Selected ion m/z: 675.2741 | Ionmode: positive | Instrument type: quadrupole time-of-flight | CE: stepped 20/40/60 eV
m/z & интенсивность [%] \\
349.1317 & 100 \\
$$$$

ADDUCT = [2M+Na]+
FORMULA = C22H18N2O
FRAGMENTS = 349.1317 C22H18N2NaO+
RDBE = 15
